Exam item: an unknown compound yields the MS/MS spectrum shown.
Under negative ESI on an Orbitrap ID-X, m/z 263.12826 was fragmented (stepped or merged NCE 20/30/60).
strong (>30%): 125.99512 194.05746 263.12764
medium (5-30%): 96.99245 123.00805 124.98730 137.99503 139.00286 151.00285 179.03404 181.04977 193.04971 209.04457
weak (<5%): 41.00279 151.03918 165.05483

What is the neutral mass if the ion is [M-H]-? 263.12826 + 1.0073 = 264.1355 Da.
5 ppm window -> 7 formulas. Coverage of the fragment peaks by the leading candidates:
C10H21ClN4O2 +0.9 ppm, 2%
C13H22F2OS -1.5 ppm, 92%
C9H21N4O3P +1.5 ppm, 4%
C15H20O4 -2.4 ppm, 92%
C8H17FN6O3 +3.5 ppm, 5%
Parsimony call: C15H20O4 (-2.4 ppm, RDBE 6) beats C13H22F2OS, which covers the fragments equally but needs more heteroatom kinds.
Can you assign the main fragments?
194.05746 C10H10O4-, loss of C5H9
193.04971 C10H9O4-, loss of C5H10
151.00285 C7H3O4-, loss of C8H16
139.00286 C6H3O4-, loss of C9H16
137.99503 C6H2O4-, loss of C9H17
125.99512 C5H2O4-, loss of C10H17
124.98730 C5HO4-, loss of C10H18
123.00805 C6H3O3-, loss of C9H16O
96.99245 C4HO3-, loss of C11H18O
Parts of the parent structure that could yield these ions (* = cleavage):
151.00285 *CC1(C*)C(=O)C(O)=C(O)C1=O
125.99512 *C1(*)C(=O)C(O)=C(O)C1=O
124.98730 *C1(*)C(=O)C(O)=C(O)C1=O
Biosynthetic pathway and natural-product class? Terpenoids / Meroterpenoids
The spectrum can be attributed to hulupinic acid, C15H20O4, CC(C)=CCC1(CC=C(C)C)C(=O)C(O)=C(O)C1=O.
